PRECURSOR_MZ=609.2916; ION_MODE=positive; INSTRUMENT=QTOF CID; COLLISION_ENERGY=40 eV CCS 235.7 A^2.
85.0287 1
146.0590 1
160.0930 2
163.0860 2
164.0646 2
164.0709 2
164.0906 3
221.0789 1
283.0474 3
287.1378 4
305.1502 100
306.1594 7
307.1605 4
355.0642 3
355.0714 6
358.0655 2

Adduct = [2M+H]+
Neutral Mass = 304.1423
Formula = C16H20N2O4
Precursor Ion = C32H41N4O8+
Fragments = 305.1502 C16H21N2O4+, 287.1378 C16H19N2O3+
Smiles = O=C(O)CC1(NC(=O)C2CC2c2cccnc2)CCCOC1
